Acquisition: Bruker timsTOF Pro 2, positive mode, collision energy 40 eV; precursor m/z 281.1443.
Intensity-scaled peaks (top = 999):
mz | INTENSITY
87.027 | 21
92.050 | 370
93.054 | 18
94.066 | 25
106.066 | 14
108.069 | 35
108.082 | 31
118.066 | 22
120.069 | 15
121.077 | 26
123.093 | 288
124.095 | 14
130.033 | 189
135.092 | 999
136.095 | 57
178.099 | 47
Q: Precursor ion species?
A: [M+H]+
Q: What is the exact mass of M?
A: 280.1358
Q: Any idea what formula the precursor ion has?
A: C13H21N4OS+
Q: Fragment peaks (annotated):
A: 178.099 C9H12N3O+; 135.092 C8H11N2+; 130.033 C5H8NOS+; 123.093 C7H11N2+; 92.050 C6H6N+
Q: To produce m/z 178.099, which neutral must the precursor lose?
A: C4H9NS
Q: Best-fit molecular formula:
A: C13H20N4OS
Q: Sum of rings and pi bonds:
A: 6
Q: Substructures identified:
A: aniline nitrogen, urea, thioether, pyridine
Q: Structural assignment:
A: c1(N(C)C)ncccc1CNC(=O)N1CCSCC1
